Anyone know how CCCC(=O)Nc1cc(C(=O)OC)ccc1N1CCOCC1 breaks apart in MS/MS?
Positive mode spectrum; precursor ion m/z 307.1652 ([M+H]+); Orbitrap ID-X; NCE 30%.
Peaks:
[41.039, 0.03] (C3H5+);[43.054, 0.08] (C3H7+);[71.049, 0.25] (C4H7O+);[205.097, 0.07] (C11H13N2O2+);[220.098, 0.12];[237.123, 1.00] (C12H17N2O3+);[246.100, 0.16] (C13H14N2O3+);[289.155, 0.05] (C16H21N2O3+);[307.165, 0.23] (C16H23N2O4+)
